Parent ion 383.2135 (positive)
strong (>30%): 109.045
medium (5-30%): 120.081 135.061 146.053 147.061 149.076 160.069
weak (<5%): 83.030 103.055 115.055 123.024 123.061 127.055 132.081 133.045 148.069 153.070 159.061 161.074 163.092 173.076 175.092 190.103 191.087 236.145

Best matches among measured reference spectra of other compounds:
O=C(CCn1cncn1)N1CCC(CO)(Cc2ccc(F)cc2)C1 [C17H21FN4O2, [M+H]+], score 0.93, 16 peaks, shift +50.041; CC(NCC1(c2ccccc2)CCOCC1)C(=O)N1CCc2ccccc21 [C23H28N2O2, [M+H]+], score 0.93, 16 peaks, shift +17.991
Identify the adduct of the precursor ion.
[M+H]+
Which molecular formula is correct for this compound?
C23H27FN2O2
MS2 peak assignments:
147.061 C10H8F+, 146.053 C10H7F+, 109.045 C7H6F+
Proposed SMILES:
CC(NCC1(c2ccc(F)cc2)CCOCC1)C(=O)N1CCc2ccccc21
Instrument:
Bruker timsTOF Pro 2
Collision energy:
60 eV
CCS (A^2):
197.5
